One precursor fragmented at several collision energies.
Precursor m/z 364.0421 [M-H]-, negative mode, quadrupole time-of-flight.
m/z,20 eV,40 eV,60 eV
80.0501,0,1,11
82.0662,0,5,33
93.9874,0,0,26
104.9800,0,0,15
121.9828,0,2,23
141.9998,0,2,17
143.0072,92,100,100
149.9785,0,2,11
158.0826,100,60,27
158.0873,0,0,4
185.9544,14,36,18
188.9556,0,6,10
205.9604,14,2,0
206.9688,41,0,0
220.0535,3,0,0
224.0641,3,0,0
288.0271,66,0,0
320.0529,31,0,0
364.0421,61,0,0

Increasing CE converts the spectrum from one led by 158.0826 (C7H12NO3-) to one led by 143.0072 (C7H5ClF-).
What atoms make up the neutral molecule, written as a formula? C14H17ClFNO5S
What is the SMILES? COCC1(C(=O)O)CCCN1S(=O)(=O)Cc1c(F)cccc1Cl
